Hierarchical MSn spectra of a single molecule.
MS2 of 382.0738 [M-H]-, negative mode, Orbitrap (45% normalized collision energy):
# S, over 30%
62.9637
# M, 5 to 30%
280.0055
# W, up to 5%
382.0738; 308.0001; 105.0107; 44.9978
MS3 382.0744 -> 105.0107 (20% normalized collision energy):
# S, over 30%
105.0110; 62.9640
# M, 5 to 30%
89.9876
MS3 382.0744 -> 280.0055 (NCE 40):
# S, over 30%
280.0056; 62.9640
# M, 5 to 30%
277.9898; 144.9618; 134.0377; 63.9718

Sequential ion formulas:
C15H23Cl2NO4P- -(C12H17Cl2NO2)-> C3H6O2P-
C15H23Cl2NO4P- -(C5H10O2)-> C10H13Cl2NO2P-
- Chemical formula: C15H24Cl2NO4P
- Report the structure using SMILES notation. CCOC(OCC)P(=O)(O)CCCNCc1ccc(Cl)c(Cl)c1
